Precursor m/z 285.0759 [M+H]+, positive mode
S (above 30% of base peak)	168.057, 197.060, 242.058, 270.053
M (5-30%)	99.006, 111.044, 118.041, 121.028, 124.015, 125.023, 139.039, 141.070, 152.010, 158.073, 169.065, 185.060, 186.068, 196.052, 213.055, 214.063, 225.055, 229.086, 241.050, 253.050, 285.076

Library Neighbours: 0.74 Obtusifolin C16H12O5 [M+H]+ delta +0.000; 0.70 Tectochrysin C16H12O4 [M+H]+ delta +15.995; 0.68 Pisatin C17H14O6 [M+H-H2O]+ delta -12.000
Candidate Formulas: C16H12O5 (+0.5 ppm), C9H12N6O3S (-1.9 ppm), C17H8N4O (-4.2 ppm); 20 CHNOPSFCl formulas within 5 ppm
Formula: C16H12O5
Fragments: 270.053 C15H10O5+, 242.058 C14H10O4+, 241.050 C14H9O4+, 225.055 C14H9O3+, 118.041 C8H6O+
Np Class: Shikimates and Phenylpropanoids > Isoflavonoids
Smiles: COc1cc2c(=O)c(-c3ccc(O)cc3)coc2cc1O
Name: Glycitein
Instrument: Orbitrap ID-X
Collision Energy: 60% (normalized)
